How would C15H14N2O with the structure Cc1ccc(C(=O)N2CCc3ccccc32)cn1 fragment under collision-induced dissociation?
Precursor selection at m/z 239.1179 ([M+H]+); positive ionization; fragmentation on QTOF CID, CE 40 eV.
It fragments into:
strong (>30%): 122.061 [C7H8NO+] 94.066 [C6H8N+] 93.058 [C6H7N+]
medium (5-30%): 92.051 [C6H6N+] 118.066 [C8H8N+] 128.050 [C9H6N+] 224.095 [C14H12N2O+] 237.103
weak (<5%): 78.035 [C5H4N+] 198.083 239.119 [C15H15N2O+] 120.045 [C7H6NO+] 91.055 [C7H7+] 77.039 [C6H5+]
